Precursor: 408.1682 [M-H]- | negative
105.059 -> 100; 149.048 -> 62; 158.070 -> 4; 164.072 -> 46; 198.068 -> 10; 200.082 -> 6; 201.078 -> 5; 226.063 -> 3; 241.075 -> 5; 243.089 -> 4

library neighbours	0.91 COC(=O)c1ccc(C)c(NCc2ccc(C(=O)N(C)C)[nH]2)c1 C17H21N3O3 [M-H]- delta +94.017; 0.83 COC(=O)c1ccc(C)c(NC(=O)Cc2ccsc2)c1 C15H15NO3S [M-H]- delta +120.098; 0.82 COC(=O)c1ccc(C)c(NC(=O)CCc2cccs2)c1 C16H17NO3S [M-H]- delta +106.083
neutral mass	409.1750
candidate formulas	C21H23N5O4 (+1.2 ppm), C19H25F2N5OS (+1.7 ppm), C13H30F2N3O7P (-8.5 ppm); 110 CHNOPSFCl formulas within 10 ppm
formula	C21H23N5O4
precursor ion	C21H22N5O4-
fragments	198.068 C11H8N3O-, 164.072 C9H10NO2-, 105.059 C7H7N-
groups	ester, amide, methoxy, benzene ring, pyrazole, pyrimidine
name	methyl 3-(3-{3-carbamoyl-5,7-dimethylpyrazolo[1,5-a]pyrimidin-6-yl}propanamido)-4-methylbenzoate
smiles	COC(=O)c1ccc(C)c(NC(=O)CCc2c(C)nc3c(C(N)=O)cnn3c2C)c1
instrument	Bruker timsTOF Pro 2
collision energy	60 eV
ccs	202.7
